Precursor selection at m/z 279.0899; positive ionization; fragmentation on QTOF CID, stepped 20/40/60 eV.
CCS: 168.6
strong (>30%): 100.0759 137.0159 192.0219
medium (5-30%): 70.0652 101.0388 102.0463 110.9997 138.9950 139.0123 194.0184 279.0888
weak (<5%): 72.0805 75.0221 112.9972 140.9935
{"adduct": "[M+H]+", "formula": "C14H15ClN2O2", "precursor_ion": "C14H16ClN2O2+", "diagnostic_ions": "100.0759 = methylene-morpholinium", "groups": "tertiary amine, benzene ring, morpholine, aryl chloride", "smiles": "Clc1cccc(-c2cnc(CN3CCOCC3)o2)c1"}
